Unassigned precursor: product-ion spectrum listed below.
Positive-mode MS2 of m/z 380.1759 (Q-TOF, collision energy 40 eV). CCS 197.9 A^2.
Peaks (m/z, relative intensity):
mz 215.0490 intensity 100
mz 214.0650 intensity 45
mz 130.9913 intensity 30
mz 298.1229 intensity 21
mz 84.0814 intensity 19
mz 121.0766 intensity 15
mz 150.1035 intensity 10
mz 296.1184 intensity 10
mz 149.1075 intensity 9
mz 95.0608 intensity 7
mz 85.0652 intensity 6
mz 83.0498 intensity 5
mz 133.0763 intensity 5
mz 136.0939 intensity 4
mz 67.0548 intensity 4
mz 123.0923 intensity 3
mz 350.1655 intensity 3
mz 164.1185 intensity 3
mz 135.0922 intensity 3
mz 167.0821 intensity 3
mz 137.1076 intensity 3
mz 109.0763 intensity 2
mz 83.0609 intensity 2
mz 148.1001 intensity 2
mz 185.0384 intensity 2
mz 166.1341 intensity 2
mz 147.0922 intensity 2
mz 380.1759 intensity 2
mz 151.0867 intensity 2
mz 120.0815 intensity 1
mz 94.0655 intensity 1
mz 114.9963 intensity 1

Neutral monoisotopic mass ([M+H]+): 380.1759 - 1.0073 = 379.1686 Da
76 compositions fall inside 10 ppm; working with C17H25N5O3S (+2.1 ppm; RDBE 8).
Taking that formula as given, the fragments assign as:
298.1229 C13H20N3O3S+, loss of C4H6N2
296.1184 C12H18N5O2S+, loss of C5H8O
150.1035 C8H12N3+, loss of C9H14N2O3S
149.1075 C9H13N2+, loss of C8H13N3O3S
130.9913 C3H3N2O2S+, loss of C14H23N3O
121.0766 C7H9N2+, loss of C10H17N3O3S
95.0608 C5H7N2+, loss of C12H19N3O3S
85.0652 C5H9O+, loss of C12H17N5O2S
84.0814 C5H10N+, loss of C12H16N4O3S; tetrahydropyridinium (piperidine type)
Everything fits Cn1cc(C2CCCCN2S(=O)(=O)c2cnn(C3CCOCC3)c2)cn1, a C17H25N5O3S molecule.
Stereochemistry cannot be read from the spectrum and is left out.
